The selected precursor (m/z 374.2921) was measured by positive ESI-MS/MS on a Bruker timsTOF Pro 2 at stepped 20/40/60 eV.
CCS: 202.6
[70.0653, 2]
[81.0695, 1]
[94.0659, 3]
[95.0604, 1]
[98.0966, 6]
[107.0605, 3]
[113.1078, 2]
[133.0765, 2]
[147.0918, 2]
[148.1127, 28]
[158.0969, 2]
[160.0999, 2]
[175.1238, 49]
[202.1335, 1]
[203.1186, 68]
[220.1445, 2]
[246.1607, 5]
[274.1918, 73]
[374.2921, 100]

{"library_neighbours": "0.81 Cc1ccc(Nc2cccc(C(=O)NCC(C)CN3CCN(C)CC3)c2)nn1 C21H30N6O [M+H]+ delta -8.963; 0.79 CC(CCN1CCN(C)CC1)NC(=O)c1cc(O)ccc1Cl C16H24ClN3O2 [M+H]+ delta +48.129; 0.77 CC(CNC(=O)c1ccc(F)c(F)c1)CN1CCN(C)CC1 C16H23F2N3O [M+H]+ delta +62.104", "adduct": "[M+H]+", "candidate_formulas": "C18H36FN5O2 (-1.3 ppm), C21H35N5O (+1.8 ppm), C19H40N3O2P (-2.7 ppm), C20H39NO5 (+5.4 ppm); 9 CHNOPSFCl formulas within 10 ppm", "formula": "C21H35N5O", "groups": "amide; tertiary amine; pyridine; piperidine; piperazine", "smiles": "CC1CCCN(c2cc(C(=O)NC(C)CCN3CCN(C)CC3)ccn2)C1"}
